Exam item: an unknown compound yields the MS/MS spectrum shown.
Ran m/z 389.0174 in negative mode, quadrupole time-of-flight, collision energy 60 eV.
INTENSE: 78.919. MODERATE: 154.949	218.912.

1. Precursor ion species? [M-H]-
2. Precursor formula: C14H18BrN2O4S-
3. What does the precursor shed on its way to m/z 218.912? C8H14N2O2
4. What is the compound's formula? C14H19BrN2O4S
5. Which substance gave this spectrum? 3-bromo-4-{[2-(piperidin-1-yl)ethyl]sulfamoyl}benzoic acid
6. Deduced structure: O=C(O)c1ccc(S(=O)(=O)NCCN2CCCCC2)c(Br)c1
